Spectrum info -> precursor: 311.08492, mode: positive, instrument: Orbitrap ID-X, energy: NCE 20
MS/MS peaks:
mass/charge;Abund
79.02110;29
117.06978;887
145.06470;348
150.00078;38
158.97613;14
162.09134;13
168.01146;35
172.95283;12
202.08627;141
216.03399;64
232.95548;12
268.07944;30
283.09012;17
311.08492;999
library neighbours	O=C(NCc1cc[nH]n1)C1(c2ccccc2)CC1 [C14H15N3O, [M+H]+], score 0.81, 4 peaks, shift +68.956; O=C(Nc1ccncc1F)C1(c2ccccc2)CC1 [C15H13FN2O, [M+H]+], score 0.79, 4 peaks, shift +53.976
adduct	[M+H]+
candidate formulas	C17H14N2O2S (+0.1 ppm), C16H16ClFO3 (+1.4 ppm), C15H16FO4P (+2.0 ppm); 31 CHNOPSFCl formulas within 5 ppm
formula	C17H14N2O2S
smiles	O=C(Nc1cc(-c2ccsc2)no1)C1(c2ccccc2)CC1
name	1-PHENYL-N-[3-(THIOPHEN-3-YL)-1,2-OXAZOL-5-YL]CYCLOPROPANE-1-CARBOXAMIDE
